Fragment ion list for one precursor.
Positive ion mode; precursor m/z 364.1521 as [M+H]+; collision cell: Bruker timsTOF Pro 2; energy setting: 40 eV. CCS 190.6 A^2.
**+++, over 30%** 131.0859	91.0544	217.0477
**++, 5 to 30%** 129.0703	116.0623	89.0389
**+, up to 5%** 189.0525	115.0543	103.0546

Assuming [M+H]+, what neutral mass results? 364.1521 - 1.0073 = 363.1448 Da.
Got 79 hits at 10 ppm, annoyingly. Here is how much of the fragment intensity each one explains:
C20H20F3NO2 +0.6 ppm, 100%
C18H17N7O2 +1.2 ppm, 100%
C15H18FN7O3 -1.9 ppm, 100%
In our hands C20H20F3NO2 and C18H17N7O2 covered the product ions equally; we went with C20H20F3NO2 (+0.6 ppm, RDBE 10).
Fragment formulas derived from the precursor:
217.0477 C10H8F3O2+, loss of C10H13N
189.0525 C9H8F3O+, loss of C11H13NO
131.0859 C10H11+, loss of C10H10F3NO2
129.0703 C10H9+, loss of C10H12F3NO2
116.0623 C9H8+, loss of C11H13F3NO2
91.0544 C7H7+, loss of C13H14F3NO2; benzyl/tropylium
89.0389 C7H5+, loss of C13H16F3NO2
Result: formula C20H20F3NO2, SMILES O(Cc1ccc(C(=O)NC(c2ccccc2)C2CC2)cc1)CC(F)(F)F
